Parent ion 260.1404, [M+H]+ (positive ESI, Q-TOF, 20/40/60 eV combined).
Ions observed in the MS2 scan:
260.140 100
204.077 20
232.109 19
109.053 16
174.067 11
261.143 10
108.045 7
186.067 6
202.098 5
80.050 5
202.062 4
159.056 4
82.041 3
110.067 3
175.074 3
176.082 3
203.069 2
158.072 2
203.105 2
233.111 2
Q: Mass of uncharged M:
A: 259.1321
Q: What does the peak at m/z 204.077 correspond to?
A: C10H10N3O2+
Q: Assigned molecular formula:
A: C14H17N3O2
Q: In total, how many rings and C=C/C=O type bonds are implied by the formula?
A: 8
Q: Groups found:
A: aniline nitrogen; benzene ring
Q: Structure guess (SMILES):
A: CCOc1ccc(Nc2nccn(CC)c2=O)cc1
Q: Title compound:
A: 3-[(4-ethoxyphenyl)amino]-1-ethyl-1,2-dihydropyrazin-2-one
